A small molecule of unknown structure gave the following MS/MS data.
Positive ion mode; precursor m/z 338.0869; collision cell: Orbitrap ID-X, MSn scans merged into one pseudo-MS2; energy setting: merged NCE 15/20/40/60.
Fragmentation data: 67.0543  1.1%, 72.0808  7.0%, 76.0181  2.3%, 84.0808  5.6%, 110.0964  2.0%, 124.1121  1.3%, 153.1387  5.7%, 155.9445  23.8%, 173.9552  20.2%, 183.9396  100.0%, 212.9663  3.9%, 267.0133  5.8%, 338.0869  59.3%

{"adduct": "[M+H]+", "formula": "C15H20BrN3O", "groups": "amide; tertiary amine; pyridine; piperidine; pyrrolidine; aryl bromide", "smiles": "O=C(c1cncc(Br)c1)N1CCC(N2CCCC2)CC1"}
